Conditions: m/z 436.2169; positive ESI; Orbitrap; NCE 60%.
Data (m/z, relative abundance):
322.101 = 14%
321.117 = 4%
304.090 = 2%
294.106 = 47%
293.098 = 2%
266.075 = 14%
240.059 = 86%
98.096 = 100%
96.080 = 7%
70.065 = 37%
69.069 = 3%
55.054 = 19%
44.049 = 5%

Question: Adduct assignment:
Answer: [M+H]+
Question: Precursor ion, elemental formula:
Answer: C24H30N5OS+
Question: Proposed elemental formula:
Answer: C24H29N5OS
Question: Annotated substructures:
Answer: amide; tertiary amine; benzene ring; pyridine; piperidine; thiazole
Question: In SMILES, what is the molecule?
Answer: CN1CCC(NC(=O)C2CCN(c3nc4ccc(-c5ccccc5)nc4s3)CC2)CC1
Question: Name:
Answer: N-(1-METHYLPIPERIDIN-4-YL)-1-{5-PHENYL-[1,3]THIAZOLO[5,4-B]PYRIDIN-2-YL}PIPERIDINE-4-CARBOXAMIDE
